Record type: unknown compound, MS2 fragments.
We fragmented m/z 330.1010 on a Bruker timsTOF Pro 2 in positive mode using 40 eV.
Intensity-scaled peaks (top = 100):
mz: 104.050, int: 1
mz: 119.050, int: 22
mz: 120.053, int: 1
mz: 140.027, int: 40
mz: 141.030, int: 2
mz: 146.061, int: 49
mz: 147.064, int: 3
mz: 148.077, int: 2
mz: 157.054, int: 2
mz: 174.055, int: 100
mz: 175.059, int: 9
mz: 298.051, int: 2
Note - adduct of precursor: [M+H]+
Which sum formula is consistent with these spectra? C17H16ClN3O2
Give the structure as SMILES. COc1ccc2[nH]c(C(=O)NC(C)c3ccc(Cl)cn3)cc2c1
